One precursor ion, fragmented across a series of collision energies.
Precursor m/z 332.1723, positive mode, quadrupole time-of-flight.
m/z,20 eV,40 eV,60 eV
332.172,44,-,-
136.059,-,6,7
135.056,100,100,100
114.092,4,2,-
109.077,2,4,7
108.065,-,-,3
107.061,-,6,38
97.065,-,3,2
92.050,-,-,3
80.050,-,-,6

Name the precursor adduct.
[M+H]+
Best-fit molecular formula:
C16H21N5O3
Q: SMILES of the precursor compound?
C1COCCC1C(NC(=O)Nc1cnccc1C)c1nc(C)no1
